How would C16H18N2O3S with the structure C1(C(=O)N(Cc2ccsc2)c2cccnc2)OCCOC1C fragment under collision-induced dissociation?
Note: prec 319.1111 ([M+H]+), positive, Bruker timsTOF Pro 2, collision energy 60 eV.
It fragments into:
large: m/z 97.012 [C5H5S+], 121.040 [C6H5N2O+]
medium: m/z 95.062 [C5H7N2+]
small: m/z 78.036, 93.046 [C5H5N2+]
